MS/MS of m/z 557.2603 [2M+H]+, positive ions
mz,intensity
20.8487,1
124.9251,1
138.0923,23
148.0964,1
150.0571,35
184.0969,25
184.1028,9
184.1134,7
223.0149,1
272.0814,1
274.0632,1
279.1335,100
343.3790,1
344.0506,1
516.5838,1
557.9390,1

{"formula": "C14H18N2O4", "precursor_ion": "C28H37N4O8+", "fragments": "150.0571 C8H8NO2+, 138.0923 C8H12NO+", "name": "3-methyl-1-[3-(2-oxo-1,2-dihydropyridin-1-yl)propanoyl]pyrrolidine-3-carboxylic acid", "smiles": "CC1(C(=O)O)CCN(C(=O)CCn2ccccc2=O)C1", "instrument": "Bruker timsTOF Pro 2", "collision_energy": "40 eV", "ccs": "208.1"}
